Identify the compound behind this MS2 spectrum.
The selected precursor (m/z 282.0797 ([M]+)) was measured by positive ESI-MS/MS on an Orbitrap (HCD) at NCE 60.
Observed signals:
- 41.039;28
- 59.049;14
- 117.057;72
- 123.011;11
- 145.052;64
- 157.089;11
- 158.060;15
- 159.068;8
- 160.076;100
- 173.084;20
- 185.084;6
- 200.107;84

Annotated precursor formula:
C13H16NO4S+
Annotate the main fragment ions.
200.107 C13H14NO+, 173.084 C11H11NO+, 160.076 C10H10NO+, 158.060 C10H8NO+, 145.052 C9H7NO+, 123.011 C3H7O3S+, 117.057 C8H7N+, 41.039 C3H5+
Peak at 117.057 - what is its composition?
C8H7N+
From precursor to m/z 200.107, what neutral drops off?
H2O3S
What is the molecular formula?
C13H16NO4S+
Which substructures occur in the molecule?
methoxy, sulfonic acid, benzene ring, pyridine
Report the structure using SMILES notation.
COc1ccc2c(ccc[n+]2CCCS(=O)(=O)O)c1
